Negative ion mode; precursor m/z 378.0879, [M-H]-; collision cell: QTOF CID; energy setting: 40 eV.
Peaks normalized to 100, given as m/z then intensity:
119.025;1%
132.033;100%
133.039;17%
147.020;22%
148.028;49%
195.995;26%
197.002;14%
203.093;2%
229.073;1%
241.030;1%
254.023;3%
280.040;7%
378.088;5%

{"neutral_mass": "379.0950", "precursor_ion": "C15H16N5O5S-", "fragments": "280.040 C11H10N3O4S-, 197.002 C7H5N2O3S-, 147.020 C7H3N2O2-", "formula": "C15H17N5O5S", "rdbe": "10", "groups": "alcohol, sulfonamide, benzene ring, pyrrolidine, imidazole", "smiles": "CCc1noc(C2CC(O)CN2S(=O)(=O)c2ccc3[nH]c(=O)[nH]c3c2)n1"}
